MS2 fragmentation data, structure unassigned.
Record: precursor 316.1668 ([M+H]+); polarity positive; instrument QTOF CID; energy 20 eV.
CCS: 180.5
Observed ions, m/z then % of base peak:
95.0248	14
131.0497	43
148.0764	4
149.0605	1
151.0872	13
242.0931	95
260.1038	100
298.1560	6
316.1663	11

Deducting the [M+H]+ adduct from the precursor gives 316.1668 - 1.0073 = 315.1595 Da.
Tolerance 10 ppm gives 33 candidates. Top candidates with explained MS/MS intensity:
C9H23ClFN7O2 +3.0 ppm, 78%
C8H23FN7O3P +3.6 ppm, 95%
C17H21N3O3 +3.9 ppm, 95%
C9H25N5O5S +6.0 ppm, 73%
Candidate C17H21N3O3 preferred (+3.9 ppm, RDBE 9); candidates such as C8H23FN7O3P achieve the same coverage only with more heteroatom kinds.
How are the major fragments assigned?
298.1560 C17H20N3O2+, loss of water (H2O)
260.1038 C13H14N3O3+, loss of butene (C4H8)
242.0931 C13H12N3O2+, loss of C4H10O
151.0872 C8H11N2O+, loss of C9H11NO2
148.0764 C9H10NO+, loss of C8H12N2O2
131.0497 C9H7O+, loss of C8H15N3O2
95.0248 C4H3N2O+, loss of C13H19NO2
Which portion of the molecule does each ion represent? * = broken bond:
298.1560 *C(=O)c1ccc(CCNC(=O)c2cnn(C(C)(C)C)c2)cc1
260.1038 *n1cc(C(=O)NCCc2ccc(C(=O)O)cc2)cn1
242.0931 *C(=O)c1ccc(CCNC(=O)c2cnn(*)c2)cc1
151.0872 *C(=O)c1cnn(C(C)(C)C)c1
Correct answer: CC(C)(C)n1cc(C(=O)NCCc2ccc(C(=O)O)cc2)cn1 with formula C17H21N3O3
